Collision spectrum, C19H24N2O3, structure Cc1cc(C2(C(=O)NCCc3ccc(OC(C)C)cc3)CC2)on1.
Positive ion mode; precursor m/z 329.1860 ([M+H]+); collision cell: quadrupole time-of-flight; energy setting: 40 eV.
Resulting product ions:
77.0399 73
81.0349 37
91.0556 86
93.0710 111
94.0669 118
103.0554 129
121.0660 999
163.1126 35
